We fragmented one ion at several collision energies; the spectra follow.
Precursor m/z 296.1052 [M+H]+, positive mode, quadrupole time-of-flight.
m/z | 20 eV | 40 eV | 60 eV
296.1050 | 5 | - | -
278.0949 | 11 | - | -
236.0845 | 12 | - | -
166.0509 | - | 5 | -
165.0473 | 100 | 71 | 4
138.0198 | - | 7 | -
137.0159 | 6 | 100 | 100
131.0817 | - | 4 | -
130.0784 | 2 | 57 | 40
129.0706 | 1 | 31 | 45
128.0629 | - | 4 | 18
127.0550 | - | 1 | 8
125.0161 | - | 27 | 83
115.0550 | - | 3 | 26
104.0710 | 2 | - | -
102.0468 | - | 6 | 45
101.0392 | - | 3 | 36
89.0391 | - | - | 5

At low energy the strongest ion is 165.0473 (C10H10Cl+), but at high energy 137.0159 (C8H6Cl+) outgrows it.
FRAGMENTS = 278.0949 C15H17ClNO2+; 236.0845 C13H15ClNO+; 165.0473 C10H10Cl+; 137.0159 C8H6Cl+; 130.0784 C10H10+; 129.0706 C10H9+; 128.0629 C10H8+; 125.0161 C7H6Cl+
FORMULA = C15H18ClNO3
SMILES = CC(CC(=O)O)NC(=O)C1(c2ccc(Cl)cc2)CCC1
